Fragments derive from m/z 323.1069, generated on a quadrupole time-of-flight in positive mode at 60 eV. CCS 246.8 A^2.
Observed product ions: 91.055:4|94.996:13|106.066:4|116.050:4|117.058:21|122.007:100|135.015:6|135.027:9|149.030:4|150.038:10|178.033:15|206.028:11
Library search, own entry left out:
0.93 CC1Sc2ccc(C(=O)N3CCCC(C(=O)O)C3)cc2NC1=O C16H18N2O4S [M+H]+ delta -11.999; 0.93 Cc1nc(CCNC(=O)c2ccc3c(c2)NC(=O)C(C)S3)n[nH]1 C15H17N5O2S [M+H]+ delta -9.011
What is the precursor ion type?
[M+H]+
Computed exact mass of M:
322.0987
Chemical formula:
C15H18N2O4S
Which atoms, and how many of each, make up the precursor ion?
C15H19N2O4S+
Neutral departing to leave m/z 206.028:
C5H11NO2
Can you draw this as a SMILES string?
COC(=O)C(C)CNC(=O)c1ccc2c(c1)NC(=O)C(C)S2
